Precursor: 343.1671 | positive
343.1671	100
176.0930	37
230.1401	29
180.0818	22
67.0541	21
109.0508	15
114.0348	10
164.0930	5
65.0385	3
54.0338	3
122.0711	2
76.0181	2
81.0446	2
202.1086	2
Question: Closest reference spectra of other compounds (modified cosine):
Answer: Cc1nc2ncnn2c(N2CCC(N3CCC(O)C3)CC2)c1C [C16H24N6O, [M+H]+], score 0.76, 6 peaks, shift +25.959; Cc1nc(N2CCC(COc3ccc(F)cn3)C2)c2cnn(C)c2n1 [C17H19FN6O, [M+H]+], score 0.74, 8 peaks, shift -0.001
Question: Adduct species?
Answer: [M+H]+
Question: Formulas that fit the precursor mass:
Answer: C17H19FN6O (-1.8 ppm), C19H22F4O (-2.5 ppm), C13H28Cl2N4O2 (+2.6 ppm), C14H28F2N2OS2 (-3.8 ppm); 28 CHNOPSFCl formulas within 5 ppm
Question: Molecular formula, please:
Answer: C17H19FN6O
Question: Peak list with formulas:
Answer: 230.1401 C12H16N5+, 180.0818 C10H11FNO+, 176.0930 C8H10N5+, 114.0348 C5H5FNO+, 67.0541 C5H7+
Question: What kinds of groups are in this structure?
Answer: pyridine, pyrrolidine, pyrimidine, aryl fluoride
Question: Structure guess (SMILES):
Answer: Cc1nc2ncnn2c(N2CCC(COc3ccc(F)cn3)C2)c1C
Question: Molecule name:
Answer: 2-[(1-{5,6-dimethyl-[1,2,4]triazolo[1,5-a]pyrimidin-7-yl}pyrrolidin-3-yl)methoxy]-5-fluoropyridine
Question: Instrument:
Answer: Orbitrap ID-X, MSn scans merged into one pseudo-MS2
Question: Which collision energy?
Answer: stepped or merged NCE 20/40/45/60
